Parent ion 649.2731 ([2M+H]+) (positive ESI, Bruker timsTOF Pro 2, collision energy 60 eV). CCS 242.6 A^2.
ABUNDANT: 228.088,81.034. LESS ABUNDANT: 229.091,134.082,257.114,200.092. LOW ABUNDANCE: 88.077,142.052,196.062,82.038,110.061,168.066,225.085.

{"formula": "C15H20N2O6", "smiles": "COCCN(CC(=O)O)C(=O)C1CC(=O)N(Cc2ccco2)C1"}
